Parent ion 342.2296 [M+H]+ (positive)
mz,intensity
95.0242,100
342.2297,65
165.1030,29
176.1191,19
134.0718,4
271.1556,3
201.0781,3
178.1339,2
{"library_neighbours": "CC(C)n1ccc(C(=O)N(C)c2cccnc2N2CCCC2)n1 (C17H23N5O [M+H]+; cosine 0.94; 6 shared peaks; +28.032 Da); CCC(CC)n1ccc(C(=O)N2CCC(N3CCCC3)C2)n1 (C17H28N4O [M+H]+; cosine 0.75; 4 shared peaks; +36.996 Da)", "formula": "C19H27N5O", "rdbe": "9", "smiles": "CCC(CC)n1ccc(C(=O)N(C)c2cccnc2N2CCCC2)n1", "name": "N-methyl-1-(pentan-3-yl)-N-[2-(pyrrolidin-1-yl)pyridin-3-yl]-1H-pyrazole-3-carboxamide", "instrument": "Bruker timsTOF Pro 2", "collision_energy": "20/40/60 eV combined", "ccs": "180.8"}
